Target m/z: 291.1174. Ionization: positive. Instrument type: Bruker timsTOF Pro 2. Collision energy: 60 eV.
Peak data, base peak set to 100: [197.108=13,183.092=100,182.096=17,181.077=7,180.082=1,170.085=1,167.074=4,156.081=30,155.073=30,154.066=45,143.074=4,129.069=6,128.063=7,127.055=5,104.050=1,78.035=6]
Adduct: [M+H]+. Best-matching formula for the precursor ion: C15H19N2O2S+. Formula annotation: C15H18N2O2S. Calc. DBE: 8. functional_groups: sulfonamide, benzene ring, pyridine. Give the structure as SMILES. CCS(=O)(=O)NC(C)c1ccc(-c2cccnc2)cc1.
